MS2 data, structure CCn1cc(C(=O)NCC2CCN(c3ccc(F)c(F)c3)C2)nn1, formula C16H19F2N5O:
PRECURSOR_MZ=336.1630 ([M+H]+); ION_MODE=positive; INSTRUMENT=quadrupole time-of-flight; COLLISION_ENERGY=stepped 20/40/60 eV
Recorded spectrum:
<peaks>
(86.061, 8)
(99.092, 11)
(127.087, 31)
(140.031, 17)
(142.047, 13)
(194.078, 100)
(196.094, 32)
(336.164, 68)
</peaks>
CCS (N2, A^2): 178.8
